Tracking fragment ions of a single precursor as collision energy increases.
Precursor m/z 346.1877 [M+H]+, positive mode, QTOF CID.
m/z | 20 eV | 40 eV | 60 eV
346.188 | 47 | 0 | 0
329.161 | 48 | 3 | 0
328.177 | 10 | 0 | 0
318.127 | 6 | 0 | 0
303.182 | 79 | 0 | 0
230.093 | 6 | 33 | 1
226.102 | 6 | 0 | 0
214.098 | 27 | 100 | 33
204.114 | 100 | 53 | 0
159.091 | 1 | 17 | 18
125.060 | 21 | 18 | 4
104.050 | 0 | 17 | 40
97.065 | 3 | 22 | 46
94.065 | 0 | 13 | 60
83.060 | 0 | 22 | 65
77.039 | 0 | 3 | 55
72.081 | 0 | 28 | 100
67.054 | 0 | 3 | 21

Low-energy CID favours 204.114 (C11H14N3O+), whereas high-energy CID favours 72.081 (C4H10N+).
{"fragments": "329.161 C17H21N4O3+, 328.177 C17H22N5O2+, 303.182 C16H23N4O2+, 230.093 C12H12N3O2+, 214.098 C12H12N3O+, 204.114 C11H14N3O+, 159.091 C10H11N2+, 94.065 C6H8N+", "formula": "C17H23N5O3", "smiles": "Cc1c(NC(=O)C(NC(N)=O)C(C)C)c(=O)n(-c2ccccc2)n1C"}
